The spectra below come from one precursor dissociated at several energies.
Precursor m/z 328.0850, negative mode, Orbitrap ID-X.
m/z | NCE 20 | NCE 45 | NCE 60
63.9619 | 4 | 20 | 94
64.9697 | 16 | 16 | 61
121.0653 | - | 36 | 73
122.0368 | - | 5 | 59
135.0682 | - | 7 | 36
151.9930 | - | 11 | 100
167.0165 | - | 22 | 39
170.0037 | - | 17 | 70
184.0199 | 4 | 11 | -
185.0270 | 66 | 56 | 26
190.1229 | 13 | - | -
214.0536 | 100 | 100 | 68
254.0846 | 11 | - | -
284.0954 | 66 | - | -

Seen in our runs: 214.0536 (C9H12NO3S-) tops the low-energy scan, 151.9930 (C7H4O2S-) tops the high-energy scan.
1. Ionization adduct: [M-H]-
2. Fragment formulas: 284.0954 C13H18NO4S-, 254.0846 C12H16NO3S-, 214.0536 C9H12NO3S-, 185.0270 C8H9O3S-, 170.0037 C7H6O3S-, 167.0165 C8H7O2S-, 151.9930 C7H4O2S-, 122.0368 C7H6O2-
3. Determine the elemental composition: C14H19NO6S
4. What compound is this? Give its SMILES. COc1ccc(S(=O)(=O)N(C)C2CCOC2)c(CC(=O)O)c1
